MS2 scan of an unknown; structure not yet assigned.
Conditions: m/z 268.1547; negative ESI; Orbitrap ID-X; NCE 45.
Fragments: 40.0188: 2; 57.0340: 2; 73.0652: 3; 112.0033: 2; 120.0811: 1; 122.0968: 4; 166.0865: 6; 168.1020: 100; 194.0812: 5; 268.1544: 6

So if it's [M-H]-, the molecule itself is 268.1547 + 1.0073 = 269.1620 Da.
Formula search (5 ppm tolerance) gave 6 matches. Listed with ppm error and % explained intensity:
C8H24N5O3P +1.1 ppm, 94%
C12H25F2NOS -1.9 ppm, 11%
C15H24FNS +2.3 ppm, 5%
C14H23NO4 -2.7 ppm, 100%
C7H20FN7O3 +3.0 ppm, 99%
Most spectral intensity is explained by C14H23NO4; it sits at -2.7 ppm with RDBE 4.
Main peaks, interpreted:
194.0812 C10H12NO3-, loss of C4H10O
168.1020 C9H14NO2-, loss of a Boc group, as isobutene + CO2 (C5H8O2)
166.0865 C9H12NO2-, loss of C5H10O2
122.0968 C8H12N-, loss of C6H10O4
73.0652 C4H9O-, loss of C10H13NO3
Substructure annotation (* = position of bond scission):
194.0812 *C(=O)N1C(C(=O)O)CC2CCCCC21
168.1020 *N1C(C(=O)O)CC2CCCCC21
166.0865 *N1C(C(=O)O)CC2CCCCC21
122.0968 *C1CC2CCCCC2N1*
So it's CC(C)(C)OC(=O)N1C(C(=O)O)CC2CCCCC21, which fits C14H23NO4.
